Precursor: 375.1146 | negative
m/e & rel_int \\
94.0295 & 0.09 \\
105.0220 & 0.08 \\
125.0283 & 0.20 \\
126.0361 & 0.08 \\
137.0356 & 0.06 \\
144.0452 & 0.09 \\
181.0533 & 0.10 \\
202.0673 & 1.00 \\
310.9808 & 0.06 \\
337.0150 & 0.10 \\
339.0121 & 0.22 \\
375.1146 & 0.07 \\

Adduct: [M-H]-
Formula: C22H17FN2O3
Precursor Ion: C22H16FN2O3-
Fragments: 202.0673 C12H9FNO-, 181.0533 C12H7NO-, 144.0452 C9H6NO-, 126.0361 C6H5FNO-, 125.0283 C6H4FNO-
Groups: amide; lactam; benzene ring; aryl fluoride
Smiles: O=C1CC(C(=O)Nc2c(F)cccc2Oc2ccccc2)c2ccccc2N1
Instrument: Orbitrap ID-X, MSn scans merged into one pseudo-MS2
Collision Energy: merged NCE 15/20/40/60
